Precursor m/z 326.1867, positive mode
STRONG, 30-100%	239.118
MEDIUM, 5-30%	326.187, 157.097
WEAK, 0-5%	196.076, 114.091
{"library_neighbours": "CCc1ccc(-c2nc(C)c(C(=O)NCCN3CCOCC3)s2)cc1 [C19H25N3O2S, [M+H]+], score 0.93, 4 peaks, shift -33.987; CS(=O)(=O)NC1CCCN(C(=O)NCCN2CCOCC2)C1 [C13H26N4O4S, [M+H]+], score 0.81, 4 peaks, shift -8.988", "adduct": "[M+H]+", "formula": "C19H23N3O2", "fragments": "239.118 C15H15N2O+, 157.097 C7H13N2O2+", "rdbe": "10", "smiles": "O=C(NCCN1CCOCC1)N(c1ccccc1)c1ccccc1", "instrument": "Orbitrap ID-X", "collision_energy": "NCE 30"}
